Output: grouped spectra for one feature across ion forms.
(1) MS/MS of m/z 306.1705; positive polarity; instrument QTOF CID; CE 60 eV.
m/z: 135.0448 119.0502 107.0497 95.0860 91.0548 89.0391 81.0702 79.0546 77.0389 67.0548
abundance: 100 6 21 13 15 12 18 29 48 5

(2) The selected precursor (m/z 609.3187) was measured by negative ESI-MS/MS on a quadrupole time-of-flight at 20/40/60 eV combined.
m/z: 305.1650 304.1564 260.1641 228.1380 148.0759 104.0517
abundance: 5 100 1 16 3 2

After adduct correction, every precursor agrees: 305.1632 from 306.1705 as [M+H]+; 305.1630 from 609.3187 as [2M-H]-.
Formula: C17H23NO4
Fragments: from the [M+H]+ precursor, 135.0448 C8H7O2+, 107.0497 C7H7O+, 81.0702 C6H9+, 79.0546 C6H7+, 77.0389 C6H5+
Name: 3-{[2-(3-methoxycyclohexyl)acetamido]methyl}benzoic acid
Smiles: COC1CCCC(CC(=O)NCc2cccc(C(=O)O)c2)C1
